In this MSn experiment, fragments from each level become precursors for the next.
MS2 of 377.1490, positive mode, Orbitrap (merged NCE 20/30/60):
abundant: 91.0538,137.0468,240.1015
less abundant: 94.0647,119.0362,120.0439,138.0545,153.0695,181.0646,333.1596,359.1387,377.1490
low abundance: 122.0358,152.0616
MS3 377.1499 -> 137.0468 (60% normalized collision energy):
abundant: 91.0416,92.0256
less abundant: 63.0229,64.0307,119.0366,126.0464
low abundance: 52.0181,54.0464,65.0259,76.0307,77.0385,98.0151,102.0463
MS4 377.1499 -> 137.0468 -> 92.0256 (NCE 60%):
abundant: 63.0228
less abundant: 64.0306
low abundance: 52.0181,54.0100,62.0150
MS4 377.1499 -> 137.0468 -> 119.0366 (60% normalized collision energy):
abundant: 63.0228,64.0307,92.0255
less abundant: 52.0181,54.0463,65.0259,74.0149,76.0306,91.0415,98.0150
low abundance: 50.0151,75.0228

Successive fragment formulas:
C22H21N2O4+ -(C15H14NO2)-> C7H7NO2+ -(CH3NO)-> C6H4O+
C22H21N2O4+ -(C15H14NO2)-> C7H7NO2+ -(H2O)-> C7H5NO+
What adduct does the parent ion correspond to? [M+H]+
What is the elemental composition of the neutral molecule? C22H20N2O4
Putative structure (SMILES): c1c(C=NNc2ccccc2C(=O)O)ccc(OCc2ccccc2)c1OC
